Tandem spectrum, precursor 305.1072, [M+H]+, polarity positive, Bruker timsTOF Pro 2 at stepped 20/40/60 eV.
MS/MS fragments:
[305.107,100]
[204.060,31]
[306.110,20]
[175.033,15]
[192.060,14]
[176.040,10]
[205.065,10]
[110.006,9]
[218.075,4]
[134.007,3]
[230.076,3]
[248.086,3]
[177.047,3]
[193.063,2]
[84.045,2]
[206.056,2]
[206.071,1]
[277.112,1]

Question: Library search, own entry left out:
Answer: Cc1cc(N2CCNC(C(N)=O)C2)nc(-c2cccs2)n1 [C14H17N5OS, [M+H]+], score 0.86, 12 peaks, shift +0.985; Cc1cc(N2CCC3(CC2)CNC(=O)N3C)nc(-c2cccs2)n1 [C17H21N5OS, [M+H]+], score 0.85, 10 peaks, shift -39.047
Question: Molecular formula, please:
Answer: C14H16N4O2S
Question: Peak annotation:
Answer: 248.086 C12H14N3OS+, 230.076 C12H12N3S+, 218.075 C11H12N3S+, 204.060 C10H10N3S+, 192.060 C9H10N3S+, 176.040 C9H8N2S+, 175.033 C9H7N2S+
Question: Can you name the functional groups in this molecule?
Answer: lactam, alcohol, piperazine, thiophene, pyrimidine
Question: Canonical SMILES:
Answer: Cc1cc(N2CC(=O)NC(CO)C2)nc(-c2cccs2)n1
Question: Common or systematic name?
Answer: (6S)-6-(hydroxymethyl)-4-[6-methyl-2-(thiophen-2-yl)pyrimidin-4-yl]piperazin-2-one
